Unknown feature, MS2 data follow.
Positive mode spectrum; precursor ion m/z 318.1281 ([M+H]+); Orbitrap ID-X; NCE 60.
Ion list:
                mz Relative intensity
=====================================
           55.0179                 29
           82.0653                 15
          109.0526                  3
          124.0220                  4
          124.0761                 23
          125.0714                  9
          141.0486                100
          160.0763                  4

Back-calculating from [M+H]+, 318.1281 - 1.0073 yields a neutral mass of 317.1208 Da.
Formula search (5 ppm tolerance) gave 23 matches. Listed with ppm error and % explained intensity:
C13H20FN3O3S -0.4 ppm, 100%
C12H22ClF2NO4 +0.9 ppm, 54%
C9H19N9S2 +1.1 ppm, 64%
C16H19N3O2S +3.2 ppm, 100%
C15H21ClFNO3 +4.5 ppm, 91%
Coverage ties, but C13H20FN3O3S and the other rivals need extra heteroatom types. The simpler C16H19N3O2S is right (+3.2 ppm; RDBE 9).
Breaking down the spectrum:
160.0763 C10H10NO+, loss of C6H10N2OS
141.0486 C6H9N2S+, loss of C10H11NO2
124.0761 C7H10NO+, loss of C9H10N2OS
124.0220 C6H6NS+, loss of C10H14N2O2
82.0653 C5H8N+, loss of C11H12N2O2S
55.0179 C3H3O+, loss of C13H17N3OS
Fragment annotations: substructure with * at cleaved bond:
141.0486 *Sc1nc(C)cc(C)n1
124.0761 *Nc1ccccc1OC
55.0179 *CCC(*)=O
The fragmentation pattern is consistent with COc1ccccc1NC(=O)CCSc1nc(C)cc(C)n1, formula C16H19N3O2S.
